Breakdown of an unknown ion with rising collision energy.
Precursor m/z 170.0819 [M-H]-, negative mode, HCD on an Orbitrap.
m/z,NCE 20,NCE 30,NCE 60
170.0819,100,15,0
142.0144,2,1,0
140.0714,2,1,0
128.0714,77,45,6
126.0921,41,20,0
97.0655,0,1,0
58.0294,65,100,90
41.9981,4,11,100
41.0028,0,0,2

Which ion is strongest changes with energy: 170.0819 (C8H12NO3-) at the low end, 41.9981 (CNO-) at the high end.
Question: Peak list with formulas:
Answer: 128.0714 C6H10NO2-; 126.0921 C7H12NO-; 58.0294 C2H4NO-; 41.9981 CNO-
Question: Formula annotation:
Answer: C8H13NO3
Question: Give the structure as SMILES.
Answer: C1N(C(C)=O)CCC1(C)C(=O)O
